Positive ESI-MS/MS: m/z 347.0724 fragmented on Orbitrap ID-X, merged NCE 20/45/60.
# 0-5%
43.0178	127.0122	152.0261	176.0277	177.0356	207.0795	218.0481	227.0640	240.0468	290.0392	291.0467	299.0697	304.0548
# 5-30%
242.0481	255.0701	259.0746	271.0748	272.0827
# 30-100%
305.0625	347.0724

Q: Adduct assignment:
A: [M+H]+
Q: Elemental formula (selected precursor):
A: C16H16ClN4OS+
Q: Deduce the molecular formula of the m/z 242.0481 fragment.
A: C13H9ClN3+
Q: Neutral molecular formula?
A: C16H15ClN4OS
Q: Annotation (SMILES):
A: CC(=O)CSc1nnc(C)c2c(C)n(-c3ccccc3Cl)nc12
